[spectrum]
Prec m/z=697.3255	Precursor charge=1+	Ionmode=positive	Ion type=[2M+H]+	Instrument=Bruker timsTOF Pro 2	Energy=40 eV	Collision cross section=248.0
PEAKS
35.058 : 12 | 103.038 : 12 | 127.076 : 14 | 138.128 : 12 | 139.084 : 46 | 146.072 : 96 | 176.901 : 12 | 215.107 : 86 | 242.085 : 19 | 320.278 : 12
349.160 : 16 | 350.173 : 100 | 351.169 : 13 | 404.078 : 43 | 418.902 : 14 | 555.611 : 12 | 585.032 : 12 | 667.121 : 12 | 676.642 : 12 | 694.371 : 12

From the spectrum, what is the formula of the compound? C20H20N4O2. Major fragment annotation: 146.072 C8H8N3+. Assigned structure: CN(C(=O)c1cccc(NCc2noc(C3CC3)n2)c1)c1ccccc1.
